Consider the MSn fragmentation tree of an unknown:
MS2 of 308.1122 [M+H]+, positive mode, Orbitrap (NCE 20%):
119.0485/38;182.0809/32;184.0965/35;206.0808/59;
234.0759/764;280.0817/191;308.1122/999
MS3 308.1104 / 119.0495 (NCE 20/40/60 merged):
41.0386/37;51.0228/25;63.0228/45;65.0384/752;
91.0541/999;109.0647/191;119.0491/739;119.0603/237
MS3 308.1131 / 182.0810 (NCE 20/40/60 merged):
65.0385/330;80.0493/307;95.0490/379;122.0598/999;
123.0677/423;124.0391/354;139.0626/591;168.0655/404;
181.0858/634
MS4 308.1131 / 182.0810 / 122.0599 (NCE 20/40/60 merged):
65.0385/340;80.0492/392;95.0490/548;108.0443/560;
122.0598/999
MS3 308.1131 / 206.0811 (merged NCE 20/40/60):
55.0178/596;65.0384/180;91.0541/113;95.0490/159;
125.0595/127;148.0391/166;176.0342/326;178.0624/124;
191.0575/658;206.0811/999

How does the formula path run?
C15H18NO6+, minus C7H11NO5 gives C8H7O+
C15H18NO6+, minus C4H6O3 gives C11H12NO3+
Q: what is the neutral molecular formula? C15H17NO6
Structure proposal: CCOC(=O)c1cc(-c2c(OC)cc(OC)cc2OC)no1
